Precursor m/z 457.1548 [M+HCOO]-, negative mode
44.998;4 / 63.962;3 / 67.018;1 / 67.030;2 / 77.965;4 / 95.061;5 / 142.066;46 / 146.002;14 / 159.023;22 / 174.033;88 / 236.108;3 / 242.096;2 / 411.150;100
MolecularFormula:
C21H24N4O3S
Best-matching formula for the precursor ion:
C22H25N4O5S-
Annotated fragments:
411.150 C21H23N4O3S-; 95.061 C5H7N2-; 77.965 NO2S-
Degree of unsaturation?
12
Contained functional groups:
amide; sulfonamide; benzene ring; piperidine; imidazole
Name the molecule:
1-[(1-ETHYL-1H-IMIDAZOL-4-YL)SULFONYL]-N-(NAPHTHALEN-1-YL)PIPERIDINE-4-CARBOXAMIDE
Resolved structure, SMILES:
CCn1cnc(S(=O)(=O)N2CCC(C(=O)Nc3cccc4ccccc34)CC2)c1
Instrument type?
Orbitrap ID-X, MSn scans merged into one pseudo-MS2
CE:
NCE 15/20/40/60 merged
